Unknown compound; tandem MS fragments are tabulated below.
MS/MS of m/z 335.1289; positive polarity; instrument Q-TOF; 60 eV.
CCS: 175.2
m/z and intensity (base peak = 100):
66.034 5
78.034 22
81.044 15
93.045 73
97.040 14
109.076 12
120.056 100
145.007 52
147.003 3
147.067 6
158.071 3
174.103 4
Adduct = [M+H]+
Formula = C14H18N6O2S
Groups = sulfonamide; pyridine; pyrazole
Name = 1-methyl-N-(2-methyl-1-{[1,2,4]triazolo[4,3-a]pyridin-3-yl}propyl)-1H-pyrazole-4-sulfonamide
Smiles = CC(C)C(NS(=O)(=O)c1cnn(C)c1)c1nnc2ccccn12
